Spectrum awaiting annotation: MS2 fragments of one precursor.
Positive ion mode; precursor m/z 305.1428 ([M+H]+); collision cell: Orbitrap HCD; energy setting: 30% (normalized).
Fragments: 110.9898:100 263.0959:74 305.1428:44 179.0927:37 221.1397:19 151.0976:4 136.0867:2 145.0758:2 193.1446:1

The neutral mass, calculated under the [M+H]+ assumption, is 305.1428 - 1.0073 = 304.1355 Da.
Tolerance 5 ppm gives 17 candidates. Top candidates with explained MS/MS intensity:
C15H20N4OS -0.9 ppm, 100%
C7H22ClFN8S -1.8 ppm, 47%
C16H26Cl2O -1.8 ppm, 31%
C14H24O5S +3.5 ppm, 42%
C12H21FN4O2S -4.6 ppm, 68%
Selected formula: C15H20N4OS (error -0.9 ppm, RDBE 8).
Observed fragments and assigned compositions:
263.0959 C12H15N4OS+, loss of propene (C3H6)
221.1397 C11H17N4O+, loss of C4H4S
179.0927 C8H11N4O+, loss of C7H10S
151.0976 C7H11N4+, loss of C8H10OS
110.9898 C5H3OS+, loss of C10H18N4
Here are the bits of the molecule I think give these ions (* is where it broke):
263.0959 *n1cnnc1C1CCN(C(=O)c2cccs2)CC1
221.1397 *C(=O)N1CCC(c2nncn2C(C)C)CC1
179.0927 *C(=O)N1CCC(c2nncn2*)CC1
151.0976 *N1CCC(c2nncn2*)CC1
Answer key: 4-[4-(PROPAN-2-YL)-4H-1,2,4-TRIAZOL-3-YL]-1-(THIOPHENE-2-CARBONYL)PIPERIDINE (C15H20N4OS); SMILES C1CC(c2nncn2C(C)C)CCN1C(=O)c1cccs1
